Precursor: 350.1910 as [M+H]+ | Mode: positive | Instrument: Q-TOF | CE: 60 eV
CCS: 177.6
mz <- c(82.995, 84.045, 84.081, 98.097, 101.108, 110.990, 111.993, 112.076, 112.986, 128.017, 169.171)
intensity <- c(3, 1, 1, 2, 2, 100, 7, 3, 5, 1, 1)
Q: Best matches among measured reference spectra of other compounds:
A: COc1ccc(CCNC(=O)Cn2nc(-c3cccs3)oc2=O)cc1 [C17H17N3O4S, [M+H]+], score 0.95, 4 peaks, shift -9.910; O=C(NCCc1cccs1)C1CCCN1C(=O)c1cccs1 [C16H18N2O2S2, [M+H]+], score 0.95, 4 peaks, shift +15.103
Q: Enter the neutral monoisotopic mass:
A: 349.1824
Q: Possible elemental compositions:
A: C15H28FN3O3S (+0.5 ppm), C26H23N (+1.9 ppm), C18H27N3O2S (+3.8 ppm); 36 CHNOPSFCl formulas within 10 ppm
Q: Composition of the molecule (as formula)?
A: C18H27N3O2S
Q: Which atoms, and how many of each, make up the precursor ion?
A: C18H28N3O2S+
Q: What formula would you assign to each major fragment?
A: 112.076 C6H10NO+, 110.990 C5H3OS+
Q: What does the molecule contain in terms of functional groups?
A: amide; tertiary amine; thiophene
Q: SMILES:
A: O=C(NCCC(=O)N1CCCN(CC2CCC2)CC1)c1cccs1
